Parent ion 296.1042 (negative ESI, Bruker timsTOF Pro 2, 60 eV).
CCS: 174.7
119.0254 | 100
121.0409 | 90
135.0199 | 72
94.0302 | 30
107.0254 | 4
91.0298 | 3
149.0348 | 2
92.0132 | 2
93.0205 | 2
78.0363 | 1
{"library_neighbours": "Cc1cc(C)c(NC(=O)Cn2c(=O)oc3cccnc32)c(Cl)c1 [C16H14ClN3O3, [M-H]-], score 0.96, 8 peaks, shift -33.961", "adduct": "[M-H]-", "formula": "C16H15N3O3", "precursor_ion": "C16H14N3O3-", "fragments": "135.0199 C6H3N2O2-; 121.0409 C6H5N2O-; 119.0254 C6H3N2O-", "name": "N-(3-ethylphenyl)-2-{2-oxo-2H,3H-[1,3]oxazolo[4,5-b]pyridin-3-yl}acetamide", "smiles": "CCc1cccc(NC(=O)Cn2c(=O)oc3cccnc32)c1"}
